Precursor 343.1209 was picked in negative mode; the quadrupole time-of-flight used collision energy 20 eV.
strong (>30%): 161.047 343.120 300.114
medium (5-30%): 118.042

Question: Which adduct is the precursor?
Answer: [M-H]-
Question: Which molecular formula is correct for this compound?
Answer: C20H16N4O2
Question: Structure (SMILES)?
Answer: O=C(NCc1ccc(-c2ccc(O)cc2)cc1)c1ccc2nncn2c1
